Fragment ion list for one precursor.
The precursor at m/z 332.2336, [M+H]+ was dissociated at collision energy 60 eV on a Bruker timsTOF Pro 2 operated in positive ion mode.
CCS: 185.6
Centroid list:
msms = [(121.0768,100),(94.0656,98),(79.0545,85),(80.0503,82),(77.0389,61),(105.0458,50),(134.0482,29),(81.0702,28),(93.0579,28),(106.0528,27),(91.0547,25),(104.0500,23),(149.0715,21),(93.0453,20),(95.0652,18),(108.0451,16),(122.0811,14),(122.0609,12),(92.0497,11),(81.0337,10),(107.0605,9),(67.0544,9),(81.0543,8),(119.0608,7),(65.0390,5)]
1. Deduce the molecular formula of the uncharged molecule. C19H29N3O2
2. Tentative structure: C1C(OCC)C2(CCCC2)C1N(C)C(=O)C1CC1c1cnn(C)c1
